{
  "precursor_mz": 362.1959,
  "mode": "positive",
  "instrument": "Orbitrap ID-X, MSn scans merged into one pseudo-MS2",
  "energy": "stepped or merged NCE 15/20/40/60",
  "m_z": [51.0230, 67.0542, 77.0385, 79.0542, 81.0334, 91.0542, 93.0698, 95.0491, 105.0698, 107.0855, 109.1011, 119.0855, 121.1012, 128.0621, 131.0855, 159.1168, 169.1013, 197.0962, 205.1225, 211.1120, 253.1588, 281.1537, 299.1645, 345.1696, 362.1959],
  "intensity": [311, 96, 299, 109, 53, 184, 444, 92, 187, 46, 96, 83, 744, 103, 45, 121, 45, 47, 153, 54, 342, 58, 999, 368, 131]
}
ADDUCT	[M+NH4]+
NEUTRAL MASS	344.1624
FORMULA	C20H24O5
RDBE	9
GROUPS	lactone, furan
SMILES	CC1CCC2(C)C3(C)CCC2(OC3=O)C12CC(c1ccoc1)OC2=O
NAME	Isochiliolide lactone
MAIN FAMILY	Asteraceae
